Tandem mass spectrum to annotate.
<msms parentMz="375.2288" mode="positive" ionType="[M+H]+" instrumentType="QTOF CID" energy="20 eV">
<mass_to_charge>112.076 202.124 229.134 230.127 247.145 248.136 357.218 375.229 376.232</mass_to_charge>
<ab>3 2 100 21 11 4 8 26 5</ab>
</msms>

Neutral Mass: 374.2206
Fragments: 357.218 C21H29N2O3+, 247.145 C14H19N2O2+, 229.134 C14H17N2O+
Neutral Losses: H2O (water) to 357.218
Formula: C21H30N2O4
Rdbe: 8
Groups: carboxylic acid; amide; benzene ring; piperidine
Smiles: CCC(CC)(CC(=O)O)NC(=O)C1CCCN(C(=O)Cc2ccccc2)C1
